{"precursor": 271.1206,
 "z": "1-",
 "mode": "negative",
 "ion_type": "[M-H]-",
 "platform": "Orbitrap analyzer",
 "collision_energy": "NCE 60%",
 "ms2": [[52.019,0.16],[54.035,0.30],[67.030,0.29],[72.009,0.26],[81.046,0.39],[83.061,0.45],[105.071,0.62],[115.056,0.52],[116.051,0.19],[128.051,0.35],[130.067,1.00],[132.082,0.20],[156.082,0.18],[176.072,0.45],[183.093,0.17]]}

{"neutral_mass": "272.1273", "precursor_ion": "C14H15N4O2-", "fragments": "176.072 C10H10NO2-, 130.067 C9H8N-, 128.051 C9H6N-, 115.056 C9H7-, 105.071 C8H9-, 81.046 C4H5N2-, 67.030 C3H3N2-, 54.035 C3H4N-", "formula": "C14H16N4O2", "rdbe": "9", "groups": "carboxylic acid, tertiary amine, benzene ring", "name": "2-[(1-methyl-1H-1,2,3-triazol-4-yl)methyl]-1,2,3,4-tetrahydroisoquinoline-3-carboxylic acid", "smiles": "Cn1cc(CN2Cc3ccccc3CC2C(=O)O)nn1"}
